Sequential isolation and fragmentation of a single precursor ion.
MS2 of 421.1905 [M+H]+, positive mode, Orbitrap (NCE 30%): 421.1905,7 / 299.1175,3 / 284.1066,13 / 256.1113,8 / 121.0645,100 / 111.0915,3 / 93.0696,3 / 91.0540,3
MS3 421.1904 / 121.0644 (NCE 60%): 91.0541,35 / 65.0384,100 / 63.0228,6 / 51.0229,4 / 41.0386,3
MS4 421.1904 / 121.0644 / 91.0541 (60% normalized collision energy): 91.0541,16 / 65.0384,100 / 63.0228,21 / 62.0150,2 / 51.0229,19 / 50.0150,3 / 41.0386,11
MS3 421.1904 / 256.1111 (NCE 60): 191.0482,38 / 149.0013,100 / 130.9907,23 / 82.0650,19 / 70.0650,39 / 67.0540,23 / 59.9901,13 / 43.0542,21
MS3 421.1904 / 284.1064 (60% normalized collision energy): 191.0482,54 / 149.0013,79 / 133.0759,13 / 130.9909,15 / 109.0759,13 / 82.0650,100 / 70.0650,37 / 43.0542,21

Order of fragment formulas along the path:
C20H29N4O4S+, minus C12H20N4O3S gives C8H9O+, minus CH2O gives C7H7+
C20H29N4O4S+, minus C9H11NO2 gives C11H18N3O2S+
C20H29N4O4S+, minus C8H11NO gives C12H18N3O3S+
- MolecularFormula: C20H28N4O4S
- Structure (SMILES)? COc1ccccc1CNC(=O)C1CCN(S(=O)(=O)c2cn(C(C)C)cn2)CC1
- What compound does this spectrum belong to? N-[(2-METHOXYPHENYL)METHYL]-1-{[1-(PROPAN-2-YL)-1H-IMIDAZOL-4-YL]SULFONYL}PIPERIDINE-4-CARBOXAMIDE
